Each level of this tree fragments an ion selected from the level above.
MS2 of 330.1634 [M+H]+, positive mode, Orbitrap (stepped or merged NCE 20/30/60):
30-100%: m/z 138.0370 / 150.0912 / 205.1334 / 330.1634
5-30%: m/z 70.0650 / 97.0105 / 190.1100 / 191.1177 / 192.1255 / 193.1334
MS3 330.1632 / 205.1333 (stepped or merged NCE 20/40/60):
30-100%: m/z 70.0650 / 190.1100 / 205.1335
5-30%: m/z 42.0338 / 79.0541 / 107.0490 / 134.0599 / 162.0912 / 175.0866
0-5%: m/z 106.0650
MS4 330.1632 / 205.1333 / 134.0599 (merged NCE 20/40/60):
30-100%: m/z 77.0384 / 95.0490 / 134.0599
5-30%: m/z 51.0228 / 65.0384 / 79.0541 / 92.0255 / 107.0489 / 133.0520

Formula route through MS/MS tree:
C18H24N3OS+, minus C6H7NS gives C12H17N2O+, minus C4H9N gives C8H8NO+
1. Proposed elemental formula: C18H23N3OS
2. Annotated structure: COc1ccccc1N1CCN(Cc2nc3c(s2)CCC3)CC1
